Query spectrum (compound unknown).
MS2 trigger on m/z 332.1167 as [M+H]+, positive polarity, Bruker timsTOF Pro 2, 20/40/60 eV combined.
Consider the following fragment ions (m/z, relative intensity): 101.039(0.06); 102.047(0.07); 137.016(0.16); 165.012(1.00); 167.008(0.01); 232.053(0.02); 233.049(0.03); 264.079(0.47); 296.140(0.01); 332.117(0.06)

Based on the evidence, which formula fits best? C17H18ClN3O2
Which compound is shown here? 2-[(4R)-1-[(2-chloro-1-benzofuran-3-yl)methyl]-4-methoxypyrrolidin-2-yl]-1H-imidazole
Structure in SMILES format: COC1CC(c2ncc[nH]2)N(Cc2c(Cl)oc3ccccc23)C1
